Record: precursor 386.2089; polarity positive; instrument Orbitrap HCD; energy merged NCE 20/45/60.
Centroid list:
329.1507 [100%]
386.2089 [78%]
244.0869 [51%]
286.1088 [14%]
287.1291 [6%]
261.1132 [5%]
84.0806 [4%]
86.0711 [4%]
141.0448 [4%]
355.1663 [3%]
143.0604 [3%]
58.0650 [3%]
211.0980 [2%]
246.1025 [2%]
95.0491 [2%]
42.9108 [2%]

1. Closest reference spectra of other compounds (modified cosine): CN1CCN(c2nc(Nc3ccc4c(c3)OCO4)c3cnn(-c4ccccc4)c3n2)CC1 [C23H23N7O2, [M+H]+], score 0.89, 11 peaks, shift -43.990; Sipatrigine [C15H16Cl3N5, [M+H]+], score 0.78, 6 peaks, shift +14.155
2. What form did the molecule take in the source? [M+H]+
3. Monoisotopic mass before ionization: 385.2015
4. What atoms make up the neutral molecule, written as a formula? C22H23N7
5. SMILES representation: CN1CCN(c2nc(Nc3ccccc3)c3cnn(-c4ccccc4)c3n2)CC1
